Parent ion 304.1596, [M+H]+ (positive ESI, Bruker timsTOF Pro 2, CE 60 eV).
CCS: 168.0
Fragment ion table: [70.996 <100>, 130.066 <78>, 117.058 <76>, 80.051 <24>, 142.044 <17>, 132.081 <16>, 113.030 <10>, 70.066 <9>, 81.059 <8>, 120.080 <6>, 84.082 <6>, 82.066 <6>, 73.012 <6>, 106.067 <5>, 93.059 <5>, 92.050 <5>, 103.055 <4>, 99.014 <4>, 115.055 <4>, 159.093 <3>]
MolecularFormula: C15H21N5S. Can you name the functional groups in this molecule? tertiary amine, pyridine, pyrrolidine. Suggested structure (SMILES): CN(Cc1csnn1)CC1CCN(C)C1c1cccnc1.
